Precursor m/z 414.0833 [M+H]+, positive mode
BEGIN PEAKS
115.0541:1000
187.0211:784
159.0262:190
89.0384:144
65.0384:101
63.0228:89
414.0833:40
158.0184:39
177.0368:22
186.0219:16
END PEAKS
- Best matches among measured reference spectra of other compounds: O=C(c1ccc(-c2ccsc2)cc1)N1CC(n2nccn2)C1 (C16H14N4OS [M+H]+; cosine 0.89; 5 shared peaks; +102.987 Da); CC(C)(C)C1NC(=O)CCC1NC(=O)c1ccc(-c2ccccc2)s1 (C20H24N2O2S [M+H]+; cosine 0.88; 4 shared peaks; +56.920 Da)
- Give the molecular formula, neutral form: C21H19NO4S2
- Peak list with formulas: 187.0211 C11H7OS+, 159.0262 C10H7S+, 158.0184 C10H6S+, 89.0384 C7H5+, 65.0384 C5H5+, 63.0228 C5H3+
- Structure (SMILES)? O(C)c1ccc(S(=O)(=O)C2CN(C(=O)c3ccc(-c4cccs4)cc3)C2)cc1
- Instrument: Orbitrap ID-X, MSn scans merged into one pseudo-MS2
- Energy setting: merged NCE 20/30/40/60
